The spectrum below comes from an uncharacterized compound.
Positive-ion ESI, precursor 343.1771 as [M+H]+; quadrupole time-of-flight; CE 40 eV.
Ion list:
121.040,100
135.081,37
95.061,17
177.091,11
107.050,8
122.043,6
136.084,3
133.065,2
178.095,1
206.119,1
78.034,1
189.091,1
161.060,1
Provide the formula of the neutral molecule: C18H22N4O3. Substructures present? amide, urea, benzene ring, pyridine. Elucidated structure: c1cc(CC(CNC(=O)Nc2ccncc2)C(N)=O)ccc1OCC.
